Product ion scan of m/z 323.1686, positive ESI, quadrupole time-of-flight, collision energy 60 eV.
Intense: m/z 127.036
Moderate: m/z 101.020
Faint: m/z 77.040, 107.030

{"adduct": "[M+H]+", "formula": "C16H20F2N4O", "smiles": "c1(F)cccc(F)c1CN(CC)CC(=O)Nc1c(C)n[nH]c1C", "name": "2-{[(2,6-difluorophenyl)methyl](ethyl)amino}-N-(3,5-dimethyl-1H-pyrazol-4-yl)acetamide"}
